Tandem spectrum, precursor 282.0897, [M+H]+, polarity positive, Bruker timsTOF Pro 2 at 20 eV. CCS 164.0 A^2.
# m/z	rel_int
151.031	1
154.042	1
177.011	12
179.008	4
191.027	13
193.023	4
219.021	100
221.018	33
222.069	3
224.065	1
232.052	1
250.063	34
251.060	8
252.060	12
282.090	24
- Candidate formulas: C14H16ClNO3 (+2.0 ppm), C11H17ClFNO4 (-2.1 ppm), C8H11N9OS (+6.0 ppm), C13H13F2N3S (+9.2 ppm); 33 CHNOPSFCl formulas within 10 ppm
- Top-ranked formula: C14H16ClNO3
- Inferred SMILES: COC(=O)C1CCC(=O)N(C)C1c1cccc(Cl)c1
